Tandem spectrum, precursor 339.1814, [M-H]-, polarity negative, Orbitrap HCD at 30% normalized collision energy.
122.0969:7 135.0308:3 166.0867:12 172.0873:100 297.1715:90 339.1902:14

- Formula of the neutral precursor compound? C19H24N4O2
- Which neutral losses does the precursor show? C2H2O (ketene) to 297.1715
- What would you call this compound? 1-acetamido-N-(5-methyl-1-phenyl-1H-pyrazol-3-yl)cyclohexane-1-carboxamide
- Annotated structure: C1CCCCC1(NC(C)=O)C(=O)Nc1cc(C)n(-c2ccccc2)n1
